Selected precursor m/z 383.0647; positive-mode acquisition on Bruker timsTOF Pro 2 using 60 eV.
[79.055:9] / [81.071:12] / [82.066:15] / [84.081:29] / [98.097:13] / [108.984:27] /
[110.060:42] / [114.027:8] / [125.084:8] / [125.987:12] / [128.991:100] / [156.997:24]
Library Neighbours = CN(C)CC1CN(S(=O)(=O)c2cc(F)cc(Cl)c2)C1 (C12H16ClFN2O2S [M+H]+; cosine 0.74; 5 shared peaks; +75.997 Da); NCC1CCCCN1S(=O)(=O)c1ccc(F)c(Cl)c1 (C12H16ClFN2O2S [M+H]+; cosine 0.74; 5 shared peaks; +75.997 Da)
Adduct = [M+H]+
Formula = C14H17ClF2N2O4S
Smiles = CC1(C)NC(=O)CCC1NS(=O)(=O)c1ccc(OC(F)F)c(Cl)c1
